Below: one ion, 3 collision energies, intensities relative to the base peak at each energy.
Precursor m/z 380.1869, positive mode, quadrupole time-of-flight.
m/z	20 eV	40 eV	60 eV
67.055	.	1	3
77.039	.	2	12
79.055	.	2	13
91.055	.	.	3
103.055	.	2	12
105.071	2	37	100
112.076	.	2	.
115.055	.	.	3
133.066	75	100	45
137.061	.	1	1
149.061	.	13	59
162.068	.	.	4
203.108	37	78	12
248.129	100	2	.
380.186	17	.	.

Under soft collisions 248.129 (C14H18NO3+) leads; under hard collisions 105.071 (C8H9+) leads.
Q: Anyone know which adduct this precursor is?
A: [M+H]+
Q: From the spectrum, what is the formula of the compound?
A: C23H25NO4
Q: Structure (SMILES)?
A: C1(C(=O)NC2CCOc3ccccc32)(c2ccc3c(c2)OCCO3)CCCC1
